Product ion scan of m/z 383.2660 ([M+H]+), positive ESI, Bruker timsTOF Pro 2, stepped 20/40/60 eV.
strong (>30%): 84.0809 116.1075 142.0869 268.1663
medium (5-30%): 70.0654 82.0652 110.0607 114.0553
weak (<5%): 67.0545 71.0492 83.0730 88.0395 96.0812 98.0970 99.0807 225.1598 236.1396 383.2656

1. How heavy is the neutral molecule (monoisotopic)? 382.2580
2. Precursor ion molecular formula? C19H35N4O4+
3. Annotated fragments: 268.1663 C13H22N3O3+; 142.0869 C7H12NO2+; 116.1075 C6H14NO+; 84.0809 C5H10N+; 70.0654 C4H8N+
4. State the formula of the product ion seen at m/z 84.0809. C5H10N+
5. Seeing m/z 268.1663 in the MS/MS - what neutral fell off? C6H13NO
6. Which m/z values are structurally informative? 84.0809 = tetrahydropyridinium (piperidine type)
7. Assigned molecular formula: C19H34N4O4
8. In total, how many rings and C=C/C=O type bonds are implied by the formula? 5
9. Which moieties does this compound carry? methoxy; urea; piperidine
10. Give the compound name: 4-methoxy-N-({1-[(4-methoxypiperidine-1-carbonyl)amino]cyclobutyl}methyl)piperidine-1-carboxamide
11. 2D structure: COC1CCN(C(=O)NCC2(NC(=O)N3CCC(OC)CC3)CCC2)CC1
